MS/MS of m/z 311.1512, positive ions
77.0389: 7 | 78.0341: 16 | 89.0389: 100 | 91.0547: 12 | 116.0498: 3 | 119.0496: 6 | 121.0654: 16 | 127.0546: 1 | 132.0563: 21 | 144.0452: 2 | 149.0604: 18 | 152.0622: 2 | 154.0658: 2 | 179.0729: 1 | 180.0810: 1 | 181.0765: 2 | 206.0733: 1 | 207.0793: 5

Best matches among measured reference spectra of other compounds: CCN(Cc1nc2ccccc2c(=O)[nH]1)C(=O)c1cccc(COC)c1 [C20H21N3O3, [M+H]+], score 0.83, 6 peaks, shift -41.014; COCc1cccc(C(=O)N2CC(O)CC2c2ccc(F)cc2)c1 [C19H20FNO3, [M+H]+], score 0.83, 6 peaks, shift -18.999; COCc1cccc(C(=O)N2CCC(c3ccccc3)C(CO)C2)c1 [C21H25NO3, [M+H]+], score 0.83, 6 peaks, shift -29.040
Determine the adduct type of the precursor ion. [M+H]+
Molecular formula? C17H18N4O2
Interpreted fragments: 149.0604 C9H9O2+, 132.0563 C7H6N3+, 121.0654 C8H9O+, 91.0547 C7H7+, 89.0389 C7H5+
What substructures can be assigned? amide, methoxy, benzene ring, pyridine
Enter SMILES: COCc1cccc(C(=O)N(C)Cc2nnc3ccccn23)c1
MS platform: Bruker timsTOF Pro 2
Which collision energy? 60 eV
CCS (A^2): 178.5
